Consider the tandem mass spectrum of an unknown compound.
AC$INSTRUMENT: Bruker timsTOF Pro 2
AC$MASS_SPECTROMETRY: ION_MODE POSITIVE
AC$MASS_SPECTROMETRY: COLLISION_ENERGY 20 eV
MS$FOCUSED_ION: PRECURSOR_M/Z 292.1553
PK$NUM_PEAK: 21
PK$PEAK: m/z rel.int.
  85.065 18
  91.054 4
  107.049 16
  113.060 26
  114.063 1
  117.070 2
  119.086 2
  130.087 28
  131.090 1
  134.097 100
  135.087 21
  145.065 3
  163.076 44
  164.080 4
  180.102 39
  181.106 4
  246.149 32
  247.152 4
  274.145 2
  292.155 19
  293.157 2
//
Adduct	[M+H]+
Formula	C16H21NO4
Smiles	CCC(NC(=O)C1CCCOC1)(C(=O)O)c1ccccc1
